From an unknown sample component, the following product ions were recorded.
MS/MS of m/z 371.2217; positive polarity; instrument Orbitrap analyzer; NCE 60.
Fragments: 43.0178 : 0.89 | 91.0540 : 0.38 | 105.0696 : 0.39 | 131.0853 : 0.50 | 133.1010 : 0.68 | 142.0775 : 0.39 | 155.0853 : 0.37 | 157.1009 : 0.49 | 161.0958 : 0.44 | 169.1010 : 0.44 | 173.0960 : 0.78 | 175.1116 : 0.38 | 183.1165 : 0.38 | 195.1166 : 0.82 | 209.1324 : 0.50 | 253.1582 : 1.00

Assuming [M+H]+, what neutral mass results? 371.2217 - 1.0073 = 370.2144 Da.
Within 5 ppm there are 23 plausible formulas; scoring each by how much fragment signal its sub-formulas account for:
C23H30O4 0.0 ppm, 100%
C17H31N4O3P +2.8 ppm, 72%
C16H27FN6O3 +4.2 ppm, 72%
Top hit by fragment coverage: C23H30O4 [0.0 ppm, RDBE 9]
Can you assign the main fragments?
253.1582 C18H21O+, loss of C5H10O3
209.1324 C16H17+, loss of C7H14O4
195.1166 C15H15+, loss of C8H16O4
173.0960 C12H13O+, loss of C11H18O3
133.1010 C10H13+, loss of C13H18O4
131.0853 C10H11+, loss of C13H20O4
43.0178 C2H3O+, loss of C21H28O3
Parts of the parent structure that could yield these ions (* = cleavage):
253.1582 *CCC1C2C=C(C)C3=CC(=O)CCC3C2CCC1(*)C
173.0960 *CC1C(*)C=C(C)C2=CC(=O)CCC21
Chemical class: Lipids and lipid-like molecules > Steroids and steroid derivatives > Pregnane steroids
The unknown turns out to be Nomegestrol acetate; its formula is C23H30O4 and its SMILES is CC(=O)OC1(C(C)=O)CCC2C3C=C(C)C4=CC(=O)CCC4C3CCC21C.
